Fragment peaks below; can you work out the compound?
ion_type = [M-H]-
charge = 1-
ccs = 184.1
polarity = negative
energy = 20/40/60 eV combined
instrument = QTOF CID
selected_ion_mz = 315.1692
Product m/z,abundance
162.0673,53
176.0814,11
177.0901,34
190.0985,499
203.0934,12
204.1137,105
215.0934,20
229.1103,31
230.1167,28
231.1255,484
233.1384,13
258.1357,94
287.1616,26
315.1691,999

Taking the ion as [M-H]-, the neutral mass is 315.1692 + 1.0073 = 316.1765 Da.
Formula: C14H20N8O, +1.5 ppm, RDBE 9 (one of 24 candidates at 10 ppm).
The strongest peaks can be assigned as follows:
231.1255 C12H15N4O-, loss of C2H4N4
204.1137 C11H14N3O-, loss of C3H5N5
190.0985 C10H12N3O-, loss of C4H7N5
162.0673 C8H8N3O-, loss of C6H11N5
Bond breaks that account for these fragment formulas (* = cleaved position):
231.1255 *N1CCC(c2cc(O)nc(N3CCCC3)n2)C1
162.0673 *c1cc(O)nc(N2CCCC2)n1
Hence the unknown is Cn1nnnc1N1CCC(c2cc(O)nc(N3CCCC3)n2)C1, corresponding to C14H20N8O.
